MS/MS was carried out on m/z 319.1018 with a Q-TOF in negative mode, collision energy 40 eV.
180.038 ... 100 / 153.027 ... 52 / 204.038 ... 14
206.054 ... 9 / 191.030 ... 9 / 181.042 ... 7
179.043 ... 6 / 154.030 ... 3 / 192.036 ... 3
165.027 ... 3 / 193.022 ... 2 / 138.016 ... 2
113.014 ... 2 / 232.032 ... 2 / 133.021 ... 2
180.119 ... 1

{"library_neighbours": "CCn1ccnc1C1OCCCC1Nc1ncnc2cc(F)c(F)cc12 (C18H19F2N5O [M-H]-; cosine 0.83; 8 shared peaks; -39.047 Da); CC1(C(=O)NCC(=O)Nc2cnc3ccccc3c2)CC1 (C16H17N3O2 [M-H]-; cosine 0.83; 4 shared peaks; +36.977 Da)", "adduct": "[M-H]-", "formula": "C15H14F2N4O2", "fragments": "206.054 C10H6F2N3-, 204.038 C10H4F2N3-, 180.038 C8H4F2N3-, 179.043 C9H5F2N2-", "rdbe": "10", "smiles": "CC(C)N1C(=O)CC(Nc2ncnc3cc(F)c(F)cc23)C1=O"}
